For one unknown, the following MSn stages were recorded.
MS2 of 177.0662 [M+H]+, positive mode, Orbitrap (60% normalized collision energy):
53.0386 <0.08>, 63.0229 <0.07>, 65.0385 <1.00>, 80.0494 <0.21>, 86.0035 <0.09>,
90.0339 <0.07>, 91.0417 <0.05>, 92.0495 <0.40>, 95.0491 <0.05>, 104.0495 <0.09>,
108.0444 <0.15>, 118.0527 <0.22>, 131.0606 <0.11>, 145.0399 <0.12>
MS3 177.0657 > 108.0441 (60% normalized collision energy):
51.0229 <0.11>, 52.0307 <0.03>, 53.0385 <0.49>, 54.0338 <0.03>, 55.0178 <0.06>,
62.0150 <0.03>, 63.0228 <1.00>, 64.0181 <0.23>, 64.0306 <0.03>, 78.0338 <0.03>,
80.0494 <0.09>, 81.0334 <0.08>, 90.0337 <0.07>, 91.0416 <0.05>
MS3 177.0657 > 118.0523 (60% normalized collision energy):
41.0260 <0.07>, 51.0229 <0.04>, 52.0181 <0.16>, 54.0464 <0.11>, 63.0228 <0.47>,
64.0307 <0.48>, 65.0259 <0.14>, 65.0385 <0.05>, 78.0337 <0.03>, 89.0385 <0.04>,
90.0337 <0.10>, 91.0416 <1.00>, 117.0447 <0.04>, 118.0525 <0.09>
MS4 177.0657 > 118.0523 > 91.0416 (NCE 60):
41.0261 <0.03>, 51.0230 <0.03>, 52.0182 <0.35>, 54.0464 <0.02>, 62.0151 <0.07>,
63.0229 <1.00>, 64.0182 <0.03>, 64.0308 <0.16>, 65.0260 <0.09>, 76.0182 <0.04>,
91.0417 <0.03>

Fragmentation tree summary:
C9H9N2O2+ -(C2H3O2)-> C7H6N2+ -(CHN)-> C6H5N+
formula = C9H8N2O2
smiles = Cc1[nH]nc2ccc(C(=O)O)cc12
